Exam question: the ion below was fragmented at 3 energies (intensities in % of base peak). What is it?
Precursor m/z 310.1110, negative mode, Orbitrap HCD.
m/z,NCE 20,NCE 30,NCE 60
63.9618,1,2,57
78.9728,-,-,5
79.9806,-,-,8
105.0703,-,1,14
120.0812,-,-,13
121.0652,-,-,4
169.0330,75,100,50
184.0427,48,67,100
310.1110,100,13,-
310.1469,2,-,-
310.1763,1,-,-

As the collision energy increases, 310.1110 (C15H20NO4S-) gives way to 184.0427 (C8H10NO2S-) as the dominant ion.
Q: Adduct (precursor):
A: [M-H]-
Q: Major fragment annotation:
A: 184.0427 C8H10NO2S-, 169.0330 C8H9O2S-, 105.0703 C8H9-, 63.9618 O2S-
Q: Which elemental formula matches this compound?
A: C15H21NO4S
Q: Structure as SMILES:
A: Cc1ccc(C)c(S(=O)(=O)NC2(C(=O)O)CCCCC2)c1
